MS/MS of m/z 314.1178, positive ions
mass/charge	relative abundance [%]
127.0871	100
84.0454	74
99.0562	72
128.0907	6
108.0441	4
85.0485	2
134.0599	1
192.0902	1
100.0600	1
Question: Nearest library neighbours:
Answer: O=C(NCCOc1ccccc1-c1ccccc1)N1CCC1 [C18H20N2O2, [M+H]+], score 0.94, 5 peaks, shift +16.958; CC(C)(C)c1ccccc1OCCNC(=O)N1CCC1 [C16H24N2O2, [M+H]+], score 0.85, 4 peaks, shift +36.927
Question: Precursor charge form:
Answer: [M+H]+
Question: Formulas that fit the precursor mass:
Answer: C16H18F3NS (-2.2 ppm), C13H19N3O4S (+2.9 ppm), C14H20NO5P (+8.3 ppm); 46 CHNOPSFCl formulas within 10 ppm
Question: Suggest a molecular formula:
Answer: C13H19N3O4S
Question: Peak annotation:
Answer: 127.0871 C6H11N2O+; 108.0441 C6H6NO+; 99.0562 C4H7N2O+; 84.0454 C4H6NO+
Question: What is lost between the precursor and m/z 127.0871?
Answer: C7H9NO3S
Question: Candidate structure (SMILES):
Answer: CS(=O)(=O)Nc1ccc(OCCNC(=O)N2CCC2)cc1
Question: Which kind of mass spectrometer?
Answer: Bruker timsTOF Pro 2
Question: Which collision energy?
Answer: 40 eV
